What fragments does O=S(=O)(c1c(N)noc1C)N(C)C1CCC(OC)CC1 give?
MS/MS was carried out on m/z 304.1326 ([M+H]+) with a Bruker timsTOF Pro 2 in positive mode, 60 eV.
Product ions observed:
intense (over 30%): 79.0554 [C6H7+] 81.0707 [C6H9+]
moderate (5 to 30%): 77.0412 82.0663 [C5H8N+] 96.0824 [C6H10N+] 110.0959 [C7H12N+] 161.0020 [C4H5N2O3S+] 192.0428 [C5H10N3O3S+]
faint (up to 5%): 70.0654 [C4H8N+] 94.0514 94.0711 193.0439
Ion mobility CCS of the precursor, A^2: 171.0
